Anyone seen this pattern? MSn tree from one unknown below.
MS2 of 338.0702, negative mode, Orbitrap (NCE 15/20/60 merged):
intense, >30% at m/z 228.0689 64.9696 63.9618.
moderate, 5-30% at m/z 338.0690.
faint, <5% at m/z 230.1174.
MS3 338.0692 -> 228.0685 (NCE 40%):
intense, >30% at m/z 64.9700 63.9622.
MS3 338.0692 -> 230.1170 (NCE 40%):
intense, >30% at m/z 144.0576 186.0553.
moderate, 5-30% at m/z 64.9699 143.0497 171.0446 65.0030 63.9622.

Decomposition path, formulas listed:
C15H16NO6S- -(C5H2O3)-> C10H14NO3S-
ADDUCT	[M-H]-
FORMULA	C15H17NO6S
SMILES	CCN(Cc1ccc(OC)cc1)S(=O)(=O)c1cc(C(=O)O)co1
